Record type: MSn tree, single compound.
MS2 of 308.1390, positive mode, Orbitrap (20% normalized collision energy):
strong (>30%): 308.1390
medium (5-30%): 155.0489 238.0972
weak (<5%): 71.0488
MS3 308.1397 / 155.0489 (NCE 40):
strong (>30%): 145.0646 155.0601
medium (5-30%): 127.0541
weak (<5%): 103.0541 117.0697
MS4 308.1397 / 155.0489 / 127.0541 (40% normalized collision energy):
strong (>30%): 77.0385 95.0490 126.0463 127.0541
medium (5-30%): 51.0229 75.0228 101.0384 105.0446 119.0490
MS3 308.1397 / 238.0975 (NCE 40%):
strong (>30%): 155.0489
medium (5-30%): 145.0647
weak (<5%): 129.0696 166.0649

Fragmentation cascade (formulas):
C18H18N3O2+, minus C7H11N3O gives C11H7O+, minus CO gives C10H7+
C18H18N3O2+, minus C4H6O gives C14H12N3O+
Adduct	[M+H]+
Formula	C18H17N3O2
Smiles	O=C(Nc1cnn(C2CCOC2)c1)c1cccc2ccccc12
